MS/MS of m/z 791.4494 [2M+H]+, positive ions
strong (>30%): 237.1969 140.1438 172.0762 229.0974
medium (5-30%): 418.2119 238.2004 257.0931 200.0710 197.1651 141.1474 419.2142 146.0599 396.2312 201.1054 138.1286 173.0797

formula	C23H29N3O3
smiles	CC1CCN(C(=O)CNC(=O)C2c3ccccc3C(=O)N2C2CC2)CC12CCC2
instrument	Bruker timsTOF Pro 2
collision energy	60 eV
ccs	279.5
